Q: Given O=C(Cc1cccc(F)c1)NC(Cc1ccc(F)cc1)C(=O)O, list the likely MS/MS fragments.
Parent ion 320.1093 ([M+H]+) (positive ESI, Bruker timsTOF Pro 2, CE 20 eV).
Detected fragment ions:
tall, above 30% of base peak: m/z 138.0721, 184.0774
medium, 5-30%: m/z 109.0453, 274.1045
short, below 5%: m/z 167.0509
CCS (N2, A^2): 165.9
